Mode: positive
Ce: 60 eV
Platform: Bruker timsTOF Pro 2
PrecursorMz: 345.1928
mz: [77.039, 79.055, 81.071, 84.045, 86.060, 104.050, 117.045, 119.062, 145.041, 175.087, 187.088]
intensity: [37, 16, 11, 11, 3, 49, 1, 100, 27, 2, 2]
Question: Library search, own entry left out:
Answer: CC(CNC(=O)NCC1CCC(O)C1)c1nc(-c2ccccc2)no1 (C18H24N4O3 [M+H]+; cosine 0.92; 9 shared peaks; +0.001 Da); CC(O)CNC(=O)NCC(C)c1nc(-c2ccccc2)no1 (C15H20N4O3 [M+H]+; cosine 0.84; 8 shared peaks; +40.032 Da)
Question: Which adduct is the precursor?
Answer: [M+H]+
Question: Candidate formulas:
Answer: C11H30ClN6O2P (-0.3 ppm), C18H24N4O3 (+2.0 ppm), C14H28F3N2O2P (+4.3 ppm), C10H29ClN8OS (-5.3 ppm); 43 CHNOPSFCl formulas within 10 ppm
Question: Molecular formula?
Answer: C18H24N4O3
Question: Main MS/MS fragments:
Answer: 119.062 C7H7N2+, 104.050 C7H6N+, 77.039 C6H5+
Question: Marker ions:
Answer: 77.039 = phenyl
Question: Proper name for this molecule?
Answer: 3-[2-(1-hydroxycyclobutyl)ethyl]-1-[2-(3-phenyl-1,2,4-oxadiazol-5-yl)propyl]urea
Question: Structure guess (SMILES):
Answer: CC(CNC(=O)NCCC1(O)CCC1)c1nc(-c2ccccc2)no1
